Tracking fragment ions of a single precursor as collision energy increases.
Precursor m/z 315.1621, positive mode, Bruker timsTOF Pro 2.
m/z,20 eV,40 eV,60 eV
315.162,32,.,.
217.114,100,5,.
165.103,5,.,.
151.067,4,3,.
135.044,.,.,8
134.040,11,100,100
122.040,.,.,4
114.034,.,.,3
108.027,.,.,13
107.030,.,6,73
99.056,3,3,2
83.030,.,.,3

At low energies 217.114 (C13H14FN2+) dominates the spectrum; 134.040 (C8H5FN+) does so at high energies.
1. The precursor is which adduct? [M+H]+
2. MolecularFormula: C17H19FN4O
3. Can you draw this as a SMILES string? O(c1cnn(C)c1)C1CCCC1NCc1ccc(C#N)c(F)c1
